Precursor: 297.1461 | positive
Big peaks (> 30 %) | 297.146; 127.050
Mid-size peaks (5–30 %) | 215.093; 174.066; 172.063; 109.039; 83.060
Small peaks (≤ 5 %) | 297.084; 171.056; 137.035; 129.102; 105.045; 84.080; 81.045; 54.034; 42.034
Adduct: [M+H]+
Formula: C15H16N6O
Smiles: Cc1cc(C)nn1-c1ccc(NC(=O)c2cn(C)cn2)cn1
Instrument: Orbitrap ID-X
Collision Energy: merged NCE 20/30/60
